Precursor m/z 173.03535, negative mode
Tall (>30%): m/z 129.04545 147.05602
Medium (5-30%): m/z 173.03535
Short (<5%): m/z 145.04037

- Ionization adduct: [M-H]-
- neutral_monoisotopic_mass: 174.0429
- Which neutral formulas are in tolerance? C9H6N2O2 (-1.7 ppm), C6H10ClF3 (+1.8 ppm), C4H7ClN6 (+3.2 ppm)
- Identify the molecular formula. C9H6N2O2
- What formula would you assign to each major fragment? 145.04037 C8H5N2O-; 129.04545 C8H5N2-
- What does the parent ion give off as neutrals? CO (carbon monoxide) to 145.04037, CO2 (carbon dioxide) to 129.04545
- Can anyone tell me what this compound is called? Quinoxaline-6-carboxylic acid
- Deduced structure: O=C(O)c1ccc2nccnc2c1
- Instrument: Orbitrap ID-X
- CE: stepped or merged NCE 20/30/60
